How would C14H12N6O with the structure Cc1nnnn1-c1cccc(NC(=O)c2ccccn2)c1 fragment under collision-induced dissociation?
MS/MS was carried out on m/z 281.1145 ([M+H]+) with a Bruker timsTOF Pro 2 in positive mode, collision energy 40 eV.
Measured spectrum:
strong (>30%): 78.0340 131.0611
medium (5-30%): 90.0343 104.0500 115.0546 142.0655 147.0796 170.0604 194.0716 202.0720
weak (<5%): 80.0495 106.0296 127.0542 169.0764 197.0714 235.0983
CCS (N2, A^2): 169.2
